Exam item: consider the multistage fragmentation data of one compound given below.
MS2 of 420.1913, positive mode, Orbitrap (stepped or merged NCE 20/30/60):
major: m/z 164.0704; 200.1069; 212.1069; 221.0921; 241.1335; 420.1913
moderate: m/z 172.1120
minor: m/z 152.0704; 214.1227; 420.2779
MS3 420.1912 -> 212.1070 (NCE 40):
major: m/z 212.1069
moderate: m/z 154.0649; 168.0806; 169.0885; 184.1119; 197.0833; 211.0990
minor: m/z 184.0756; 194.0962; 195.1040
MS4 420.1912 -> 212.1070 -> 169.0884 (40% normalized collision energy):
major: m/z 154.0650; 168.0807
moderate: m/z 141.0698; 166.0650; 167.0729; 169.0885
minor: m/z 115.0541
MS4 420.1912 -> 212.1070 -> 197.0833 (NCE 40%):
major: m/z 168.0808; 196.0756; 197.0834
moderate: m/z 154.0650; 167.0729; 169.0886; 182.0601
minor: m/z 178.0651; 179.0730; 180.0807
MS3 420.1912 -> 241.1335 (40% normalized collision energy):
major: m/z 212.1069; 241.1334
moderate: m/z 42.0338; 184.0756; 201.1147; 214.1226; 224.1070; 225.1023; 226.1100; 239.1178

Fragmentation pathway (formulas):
C24H26N3O4+ -(C10H12N2O3)-> C14H14NO+ -(C2H3O)-> C12H11N+
C24H26N3O4+ -(C10H12N2O3)-> C14H14NO+ -(CH3)-> C13H11NO+
C24H26N3O4+ -(C9H9NO3)-> C15H17N2O+
Question: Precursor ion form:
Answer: [M+H]+
Question: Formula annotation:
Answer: C24H25N3O4
Question: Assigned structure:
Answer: c1cc2c(cc1NC(=O)CN1CCc3[nH]c4c(C)cc(C)cc4c(=O)c3C1)OCCO2
